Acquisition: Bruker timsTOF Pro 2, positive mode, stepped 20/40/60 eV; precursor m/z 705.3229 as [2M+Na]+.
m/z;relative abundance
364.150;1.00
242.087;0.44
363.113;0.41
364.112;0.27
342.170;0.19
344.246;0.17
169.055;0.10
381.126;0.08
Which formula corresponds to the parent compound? C17H27NO4S
Index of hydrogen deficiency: 5
Any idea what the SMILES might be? COCc1cccc(S(=O)(=O)N(CC(C)O)C2CCCCC2)c1
